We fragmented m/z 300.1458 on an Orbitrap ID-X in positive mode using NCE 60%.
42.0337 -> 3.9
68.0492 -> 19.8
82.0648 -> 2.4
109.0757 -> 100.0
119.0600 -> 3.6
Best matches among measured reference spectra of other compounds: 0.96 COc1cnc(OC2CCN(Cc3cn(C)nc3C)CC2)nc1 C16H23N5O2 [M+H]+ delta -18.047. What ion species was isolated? [M+H]+. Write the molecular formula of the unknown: C15H17N5O2. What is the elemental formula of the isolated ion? C15H18N5O2+. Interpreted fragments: 119.0600 C7H7N2+, 109.0757 C6H9N2+, 42.0337 C2H4N+. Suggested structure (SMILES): Cc1nn(C)cc1CC(=O)Nc1cn(C)nc1-c1ccco1.
